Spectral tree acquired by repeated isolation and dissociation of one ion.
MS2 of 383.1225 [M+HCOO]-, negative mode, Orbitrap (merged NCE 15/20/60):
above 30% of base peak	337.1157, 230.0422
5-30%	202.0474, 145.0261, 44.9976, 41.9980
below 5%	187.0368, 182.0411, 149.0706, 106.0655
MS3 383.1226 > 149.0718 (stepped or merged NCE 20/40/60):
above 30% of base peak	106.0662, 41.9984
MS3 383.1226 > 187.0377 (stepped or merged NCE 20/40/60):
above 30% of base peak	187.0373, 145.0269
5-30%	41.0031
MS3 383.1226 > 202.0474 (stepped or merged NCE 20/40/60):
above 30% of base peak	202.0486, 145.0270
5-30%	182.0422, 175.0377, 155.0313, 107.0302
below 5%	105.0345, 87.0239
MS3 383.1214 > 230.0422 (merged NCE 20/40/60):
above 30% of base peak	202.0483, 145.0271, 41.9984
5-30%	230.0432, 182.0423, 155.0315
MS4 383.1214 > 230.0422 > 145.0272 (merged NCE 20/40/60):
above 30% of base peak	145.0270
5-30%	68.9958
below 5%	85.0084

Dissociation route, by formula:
C18H18F3N2O4- -(C10H9F3O3)-> C8H9N2O-
C18H18F3N2O4- -(C9H12N2O3)-> C9H6F3O-
FORMULA	C17H17F3N2O2
SMILES	c1(C)ccc(NC(=O)NCC(O)c2ccc(C(F)(F)F)cc2)cc1
